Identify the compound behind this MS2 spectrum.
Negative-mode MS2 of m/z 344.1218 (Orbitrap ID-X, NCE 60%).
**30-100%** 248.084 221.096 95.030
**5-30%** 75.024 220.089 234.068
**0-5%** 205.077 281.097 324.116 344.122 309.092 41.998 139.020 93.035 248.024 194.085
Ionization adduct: [M-H]-
Give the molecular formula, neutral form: C21H16FN3O
Molecular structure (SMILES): Cc1cc(-c2nc3ccccc3[nH]2)ccc1NC(=O)c1ccccc1F
